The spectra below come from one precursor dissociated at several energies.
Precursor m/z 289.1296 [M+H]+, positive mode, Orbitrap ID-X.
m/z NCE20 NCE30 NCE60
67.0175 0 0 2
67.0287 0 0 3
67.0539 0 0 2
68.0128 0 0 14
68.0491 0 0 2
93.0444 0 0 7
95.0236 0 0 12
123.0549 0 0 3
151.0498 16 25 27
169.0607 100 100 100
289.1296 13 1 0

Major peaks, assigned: 151.0498 C7H7N2O2+, 95.0236 C4H3N2O+. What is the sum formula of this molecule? C14H16N4O3. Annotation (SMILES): COc1ncccc1N(C)C(=O)c1cc2n(n1)CCCO2.
